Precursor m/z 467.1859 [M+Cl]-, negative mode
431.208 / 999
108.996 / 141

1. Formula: C25H28N4O3
2. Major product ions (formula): 431.208 C25H27N4O3-
3. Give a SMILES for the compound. COc1ccccc1C(=O)NC1CCN(C(=O)c2cc(-c3ccc(C)cc3C)n[nH]2)CC1
4. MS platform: Orbitrap ID-X
5. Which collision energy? 15% (normalized)
